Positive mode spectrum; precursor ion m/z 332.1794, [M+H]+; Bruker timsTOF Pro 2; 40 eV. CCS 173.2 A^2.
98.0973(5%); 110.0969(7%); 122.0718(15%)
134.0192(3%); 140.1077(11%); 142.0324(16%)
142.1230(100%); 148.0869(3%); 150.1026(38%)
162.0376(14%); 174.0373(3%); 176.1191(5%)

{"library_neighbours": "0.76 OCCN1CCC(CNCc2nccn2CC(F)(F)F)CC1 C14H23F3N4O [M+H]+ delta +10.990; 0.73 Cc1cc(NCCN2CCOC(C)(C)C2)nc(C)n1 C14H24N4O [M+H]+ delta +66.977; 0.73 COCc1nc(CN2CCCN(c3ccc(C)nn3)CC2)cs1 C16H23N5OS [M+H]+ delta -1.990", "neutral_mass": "331.1718", "candidate_formulas": "C18H25N3OS (+0.9 ppm), C15H26FN3O2S (-2.6 ppm), C19H26NO2P (+6.1 ppm), C10H24ClF2N7O (+6.7 ppm); 35 CHNOPSFCl formulas within 10 ppm", "formula": "C18H25N3OS", "fragments": "162.0376 C9H8NS+; 142.1230 C8H16NO+; 140.1077 C8H14NO+", "smiles": "c1ccc(-c2csc(CNCC3CCN(CCO)CC3)n2)cc1"}
